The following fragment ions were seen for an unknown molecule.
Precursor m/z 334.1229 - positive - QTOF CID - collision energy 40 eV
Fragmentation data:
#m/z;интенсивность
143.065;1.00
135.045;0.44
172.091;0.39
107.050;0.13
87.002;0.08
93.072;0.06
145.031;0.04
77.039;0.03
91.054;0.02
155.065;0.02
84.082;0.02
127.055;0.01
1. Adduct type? [M+H]+
2. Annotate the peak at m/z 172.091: C7H14N3S+
3. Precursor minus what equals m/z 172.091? C9H6O3
4. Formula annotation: C16H19N3O3S
5. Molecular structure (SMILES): C(=O)(O)c1ccc(CC(=O)NCc2nnc(C(C)(C)C)s2)cc1
